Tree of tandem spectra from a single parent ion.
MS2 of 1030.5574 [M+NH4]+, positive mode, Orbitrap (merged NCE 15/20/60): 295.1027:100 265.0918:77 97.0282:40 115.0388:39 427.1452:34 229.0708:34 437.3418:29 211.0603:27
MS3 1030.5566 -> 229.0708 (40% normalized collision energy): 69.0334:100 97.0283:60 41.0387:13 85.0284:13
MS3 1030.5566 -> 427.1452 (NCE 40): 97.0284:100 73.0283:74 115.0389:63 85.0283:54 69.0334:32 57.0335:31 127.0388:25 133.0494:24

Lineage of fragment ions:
C51H84NO20+ -(C41H71NO14)-> C10H13O6+
Formula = C51H80O20
Class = Lipids and lipid-like molecules > Prenol lipids > Terpene glycosides
Smiles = C=C1CCC2(C(=O)O)CCC3(C)C(=CCC4C5(C)CCC(OC6OC(COC7OCC(O)C(OC8OCC(O)C(O)C8O)C7O)C(OC7OCC(O)C(O)C7O)C(O)C6O)C(C)(C)C5CCC43C)C2C1C
